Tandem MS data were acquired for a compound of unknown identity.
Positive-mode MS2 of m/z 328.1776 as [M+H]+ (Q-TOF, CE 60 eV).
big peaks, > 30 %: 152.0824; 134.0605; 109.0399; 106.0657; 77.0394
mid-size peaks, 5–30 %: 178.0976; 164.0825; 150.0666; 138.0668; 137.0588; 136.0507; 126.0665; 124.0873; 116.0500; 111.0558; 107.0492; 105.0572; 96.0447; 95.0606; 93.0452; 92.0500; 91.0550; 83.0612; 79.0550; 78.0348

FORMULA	C17H21N5O2
SMILES	COc1ccnc(N2CCN(Cc3cccc(C(N)=O)c3)CC2)n1
